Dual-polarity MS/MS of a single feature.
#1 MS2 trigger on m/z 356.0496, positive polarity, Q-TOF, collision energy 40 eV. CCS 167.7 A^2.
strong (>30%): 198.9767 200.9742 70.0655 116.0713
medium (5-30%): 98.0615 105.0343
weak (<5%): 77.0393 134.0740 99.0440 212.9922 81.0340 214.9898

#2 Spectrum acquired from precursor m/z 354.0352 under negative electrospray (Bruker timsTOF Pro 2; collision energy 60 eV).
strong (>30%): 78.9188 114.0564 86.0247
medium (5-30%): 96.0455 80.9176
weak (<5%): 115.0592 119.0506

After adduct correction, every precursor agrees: 355.0423 from 356.0496 as [M+H]+; 355.0425 from 354.0352 as [M-H]-.
Q: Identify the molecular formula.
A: C15H18BrNO4
Q: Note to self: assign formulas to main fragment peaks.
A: from the [M-H]- precursor, 114.0564 C5H8NO2-; 96.0455 C5H6NO-; 86.0247 C3H4NO2-; 78.9188 Br-
Q: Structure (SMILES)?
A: COc1ccc(CCC(=O)NC2(C(=O)O)CCC2)cc1Br
Q: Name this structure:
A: 1-[3-(3-bromo-4-methoxyphenyl)propanamido]cyclobutane-1-carboxylic acid
